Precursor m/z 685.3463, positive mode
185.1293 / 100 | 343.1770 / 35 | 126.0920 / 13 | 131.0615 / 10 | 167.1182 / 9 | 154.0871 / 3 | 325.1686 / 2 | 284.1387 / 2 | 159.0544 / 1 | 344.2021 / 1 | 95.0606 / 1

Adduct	[2M+H]+
Formula	C18H22N4O3
Fragments	343.1770 C18H23N4O3+, 185.1293 C9H17N2O2+, 167.1182 C9H15N2O+, 131.0615 C8H7N2+, 126.0920 C7H12NO+
Rdbe	10
Groups	amide, benzene ring, pyrrolidine, pyrazole
Smiles	CNC(=O)C12CCOCC1CN(C(=O)Cc1ccc3cn[nH]c3c1)C2
Instrument	Bruker timsTOF Pro 2
Collision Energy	60 eV
Ccs	255.8
